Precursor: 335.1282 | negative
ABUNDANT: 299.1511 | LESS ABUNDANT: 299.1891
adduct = [M+Cl]-
neutral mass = 300.1586
candidate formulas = C16H20N4O2 (+0.6 ppm), C12H25FO7 (+1.2 ppm), C16H28OS2 (+2.1 ppm), C13H24ClF3N2 (+2.6 ppm), C14H25N2O3P (-4.9 ppm); 13 CHNOPSFCl formulas within 5 ppm
formula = C16H20N4O2
fragments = 299.1511 C16H19N4O2-
smiles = COc1ccc(C=NNC(=O)c2cc(C(C)(C)C)[nH]n2)cc1
instrument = Orbitrap ID-X
collision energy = 15% (normalized)
